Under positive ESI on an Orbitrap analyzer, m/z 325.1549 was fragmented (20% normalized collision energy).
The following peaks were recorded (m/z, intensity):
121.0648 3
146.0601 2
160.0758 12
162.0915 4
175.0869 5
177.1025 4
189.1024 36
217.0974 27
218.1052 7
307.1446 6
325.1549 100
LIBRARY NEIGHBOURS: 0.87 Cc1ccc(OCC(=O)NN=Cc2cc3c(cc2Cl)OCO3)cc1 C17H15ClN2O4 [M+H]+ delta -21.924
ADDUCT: [M+H]+
CANDIDATE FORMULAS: C19H20N2O3 (+0.7 ppm), C14H23F3N2OS (-2.1 ppm), C13H26Cl2N4O (-2.3 ppm), C16H24ClF3O (+2.6 ppm), C18H25ClO3 (-4.9 ppm); 23 CHNOPSFCl formulas within 5 ppm
FORMULA: C19H20N2O3
FRAGMENTS: 307.1446 C19H19N2O2+, 218.1052 C12H14N2O2+, 217.0974 C12H13N2O2+, 189.1024 C11H13N2O+, 177.1025 C10H13N2O+, 175.0869 C10H11N2O+, 162.0915 C10H12NO+, 160.0758 C10H10NO+
NEUTRAL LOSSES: H2O (water) to 307.1446
GROUPS: amide, benzene ring
SMILES: Cc1ccc(OCC(=O)NN=C2CCOc3c(C)cccc32)cc1
NAME: N'-(8-methyl-2,3-dihydro-4H-chromen-4-ylidene)-2-(4-methylphenoxy)acetohydrazide
